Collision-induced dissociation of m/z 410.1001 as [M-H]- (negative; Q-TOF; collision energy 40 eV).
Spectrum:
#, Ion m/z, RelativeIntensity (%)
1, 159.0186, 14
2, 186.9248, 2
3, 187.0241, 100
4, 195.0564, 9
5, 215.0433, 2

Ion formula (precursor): C18H16ClF3N5O-
Which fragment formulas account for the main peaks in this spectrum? 187.0241 C6H2F3N4-
Give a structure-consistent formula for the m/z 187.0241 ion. C6H2F3N4-
Which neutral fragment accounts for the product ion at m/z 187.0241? C12H14ClNO
Proposed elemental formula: C18H17ClF3N5O
Deduced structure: FC(F)(F)c1nnc2ccc(NCC3(c4cccc(Cl)c4)CCOCC3)nn12
